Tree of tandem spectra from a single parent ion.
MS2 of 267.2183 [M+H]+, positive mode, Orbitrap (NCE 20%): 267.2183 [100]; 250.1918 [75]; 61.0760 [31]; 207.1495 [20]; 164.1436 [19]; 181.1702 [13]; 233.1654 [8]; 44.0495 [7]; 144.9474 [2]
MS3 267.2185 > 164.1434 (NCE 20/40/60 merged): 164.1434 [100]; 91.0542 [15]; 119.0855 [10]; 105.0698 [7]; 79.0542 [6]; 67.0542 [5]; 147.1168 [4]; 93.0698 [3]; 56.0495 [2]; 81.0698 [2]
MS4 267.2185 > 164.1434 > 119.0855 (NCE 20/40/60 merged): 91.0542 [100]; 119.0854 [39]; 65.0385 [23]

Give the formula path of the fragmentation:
C14H27N4O+ -(C3H9N3O)-> C11H18N+ -(C2H7N)-> C9H11+
Formula:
C14H26N4O
Structure, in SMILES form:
NCCNC(=O)NCC1(N)C2CC3CC(C2)CC1C3
